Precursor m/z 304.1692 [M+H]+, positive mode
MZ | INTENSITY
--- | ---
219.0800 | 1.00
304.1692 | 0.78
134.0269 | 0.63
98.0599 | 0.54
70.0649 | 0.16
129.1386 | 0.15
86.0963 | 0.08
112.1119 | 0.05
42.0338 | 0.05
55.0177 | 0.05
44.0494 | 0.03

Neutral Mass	303.1617
Formula	C13H25N3O3S
Fragments	219.0800 C8H15N2O3S+; 134.0269 C4H8NO2S+; 129.1386 C7H17N2+; 98.0599 C5H8NO+; 70.0649 C4H8N+
Smiles	CN1CCN(C(=O)CCN2CCCS2(=O)=O)C(C)(C)C1
Instrument	Orbitrap ID-X
Collision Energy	NCE 20/30/60 merged
